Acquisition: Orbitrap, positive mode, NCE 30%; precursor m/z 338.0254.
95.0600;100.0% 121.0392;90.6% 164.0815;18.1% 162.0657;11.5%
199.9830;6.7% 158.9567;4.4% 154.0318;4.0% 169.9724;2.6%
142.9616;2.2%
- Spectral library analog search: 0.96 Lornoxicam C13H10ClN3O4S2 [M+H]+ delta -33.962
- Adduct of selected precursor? [M+H]+
- What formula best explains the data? C13H11N3O4S2
- Give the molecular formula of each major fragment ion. 199.9830 C7H6NO2S2+, 164.0815 C8H10N3O+, 162.0657 C8H8N3O+, 158.9567 C5H3O2S2+, 154.0318 C7H8NOS+, 121.0392 C6H5N2O+, 95.0600 C5H7N2+
- Structure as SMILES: CN1C(C(=O)Nc2ccccn2)=C(O)c2sccc2S1(=O)=O
- Substance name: tenoxicam
